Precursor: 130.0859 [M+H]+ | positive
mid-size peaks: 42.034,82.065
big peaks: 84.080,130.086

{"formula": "C6H11NO2", "fragments": "84.080 C5H10N+; 82.065 C5H8N+; 42.034 C2H4N+", "class": "Organic acids and derivatives > Carboxylic acids and derivatives", "smiles": "C1CCC(C(=O)O)N1C", "name": "N-Methyl-L-proline", "main_family": "Rutaceae", "instrument": "Orbitrap ID-X", "collision_energy": "merged NCE 20/30/60"}
